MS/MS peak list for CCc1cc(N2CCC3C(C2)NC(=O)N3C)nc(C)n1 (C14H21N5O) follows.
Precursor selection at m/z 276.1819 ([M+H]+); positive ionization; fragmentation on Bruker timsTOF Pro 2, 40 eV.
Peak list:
276.183 100
245.141 13
205.146 12
202.135 86
164.119 11
150.103 64
138.103 11
121.077 16
